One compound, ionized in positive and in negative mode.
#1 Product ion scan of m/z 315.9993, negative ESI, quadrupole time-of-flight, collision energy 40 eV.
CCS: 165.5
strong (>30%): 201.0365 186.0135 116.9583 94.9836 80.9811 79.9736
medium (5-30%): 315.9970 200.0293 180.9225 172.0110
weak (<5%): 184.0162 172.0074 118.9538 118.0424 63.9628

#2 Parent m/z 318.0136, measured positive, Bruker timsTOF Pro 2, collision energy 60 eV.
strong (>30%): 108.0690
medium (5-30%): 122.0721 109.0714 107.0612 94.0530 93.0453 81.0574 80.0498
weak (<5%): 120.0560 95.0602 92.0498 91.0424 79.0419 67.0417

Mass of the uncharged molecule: 317.0066 from 315.9993 as [M-H]-; 317.0063 from 318.0136 as [M+H]+.
Question: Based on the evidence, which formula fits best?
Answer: C11H12ClN3O2S2
Question: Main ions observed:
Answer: from the [M+H]+ precursor, 122.0721 C6H8N3+; 108.0690 C6H8N2+; 107.0612 C6H7N2+; 94.0530 C5H6N2+; 80.0498 C5H6N+
Question: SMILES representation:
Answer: CN(C)c1ncccc1NS(=O)(=O)c1ccc(Cl)s1
